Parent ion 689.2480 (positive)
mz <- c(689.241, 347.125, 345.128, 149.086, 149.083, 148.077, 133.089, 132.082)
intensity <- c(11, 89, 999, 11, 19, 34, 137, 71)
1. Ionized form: [2M+H]+
2. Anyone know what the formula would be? C18H20N2O3S
3. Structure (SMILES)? CC(=O)Nc1cc(S(=O)(=O)Nc2ccc3c(c2)CCC3)ccc1C
4. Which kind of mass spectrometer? Bruker timsTOF Pro 2
5. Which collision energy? 20 eV
6. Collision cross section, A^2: 251.6
